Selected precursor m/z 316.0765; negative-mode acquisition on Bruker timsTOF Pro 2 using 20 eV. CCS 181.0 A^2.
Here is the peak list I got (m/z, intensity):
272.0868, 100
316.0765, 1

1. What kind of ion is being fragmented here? [M-H]-
2. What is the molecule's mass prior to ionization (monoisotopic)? 317.0834
3. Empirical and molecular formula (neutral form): C15H15N3O3S
4. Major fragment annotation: 272.0868 C14H14N3OS-
5. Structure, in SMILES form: O=C(O)c1cccc(C(=O)NC2(c3nccs3)CCCC2)n1
